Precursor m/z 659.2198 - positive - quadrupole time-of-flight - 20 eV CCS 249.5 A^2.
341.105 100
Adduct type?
[2M+Na]+
Theoretical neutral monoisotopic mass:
318.1150
What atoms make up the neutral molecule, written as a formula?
C15H18N4O2S
PRECURSOR_FORMULA:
C30H36N8NaO4S2+
